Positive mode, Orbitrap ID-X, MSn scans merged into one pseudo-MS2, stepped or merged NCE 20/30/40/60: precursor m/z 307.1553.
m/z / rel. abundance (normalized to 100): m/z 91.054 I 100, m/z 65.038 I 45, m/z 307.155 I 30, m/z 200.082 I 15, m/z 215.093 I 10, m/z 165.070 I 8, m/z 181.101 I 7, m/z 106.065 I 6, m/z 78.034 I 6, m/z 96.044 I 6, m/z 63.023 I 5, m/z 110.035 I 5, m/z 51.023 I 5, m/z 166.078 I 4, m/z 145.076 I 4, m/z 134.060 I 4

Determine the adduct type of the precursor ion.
[M+H]+
Formula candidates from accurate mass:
C18H18N4O (-0.1 ppm), C18H26S2 (+1.4 ppm), C11H15FN10 (+4.9 ppm); 15 CHNOPSFCl formulas within 5 ppm
Empirical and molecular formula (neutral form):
C18H18N4O
Main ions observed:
215.093 C11H11N4O+, 200.082 C11H10N3O+, 91.054 C7H7+
Annotated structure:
c1ccccc1CN(Cc1ccccc1)c1nc(=O)cc(N)[nH]1
